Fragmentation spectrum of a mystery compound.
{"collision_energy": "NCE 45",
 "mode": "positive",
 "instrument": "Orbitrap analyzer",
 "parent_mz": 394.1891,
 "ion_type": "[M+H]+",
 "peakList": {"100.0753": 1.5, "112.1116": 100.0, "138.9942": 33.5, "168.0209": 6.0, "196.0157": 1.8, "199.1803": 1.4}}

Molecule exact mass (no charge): 393.1819
Identify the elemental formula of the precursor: C20H29ClN3O3+
Major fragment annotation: 168.0209 C8H7ClNO+, 138.9942 C7H4ClO+, 112.1116 C7H14N+
Which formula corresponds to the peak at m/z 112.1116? C7H14N+
Neutral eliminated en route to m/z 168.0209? C12H22N2O2
Neutral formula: C20H28ClN3O3
Elucidated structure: O=C(NCC(=O)N1CCC(CCN2CCOCC2)CC1)c1cccc(Cl)c1
